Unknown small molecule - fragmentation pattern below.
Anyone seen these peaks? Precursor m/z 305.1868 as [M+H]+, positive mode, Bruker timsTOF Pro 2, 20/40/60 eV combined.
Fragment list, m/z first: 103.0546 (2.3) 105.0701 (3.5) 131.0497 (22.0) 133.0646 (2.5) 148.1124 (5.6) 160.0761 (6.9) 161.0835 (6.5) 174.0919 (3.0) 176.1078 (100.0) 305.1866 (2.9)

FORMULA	C17H24N2O3
SMILES	CN(C)C1(C(=O)N2CCCC(O)C2)COc2ccccc2C1
NAME	1-[3-(dimethylamino)-3,4-dihydro-2H-1-benzopyran-3-carbonyl]piperidin-3-ol
